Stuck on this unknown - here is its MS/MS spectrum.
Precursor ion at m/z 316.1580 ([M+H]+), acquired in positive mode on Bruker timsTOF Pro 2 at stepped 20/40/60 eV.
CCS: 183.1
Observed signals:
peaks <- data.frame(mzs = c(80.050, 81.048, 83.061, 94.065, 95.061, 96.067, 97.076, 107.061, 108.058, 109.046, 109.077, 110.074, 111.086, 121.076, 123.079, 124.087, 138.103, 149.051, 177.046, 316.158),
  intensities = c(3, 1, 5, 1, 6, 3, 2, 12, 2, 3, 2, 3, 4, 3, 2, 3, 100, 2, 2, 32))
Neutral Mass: 315.1495
Precursor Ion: C16H19FN5O+
Fragments: 107.061 C6H7N2+, 95.061 C5H7N2+, 83.061 C4H7N2+
Diagnostic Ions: 109.046 = fluorobenzyl
Formula: C16H18FN5O
Rdbe: 10
Groups: aniline nitrogen, benzene ring, pyrazole, aryl fluoride
Name: N-{1-[3-(3-fluoro-4-methylphenyl)-1,2,4-oxadiazol-5-yl]ethyl}-1,5-dimethyl-1H-pyrazol-4-amine
Smiles: c1c(-c2noc(C(C)Nc3cnn(C)c3C)n2)ccc(C)c1F
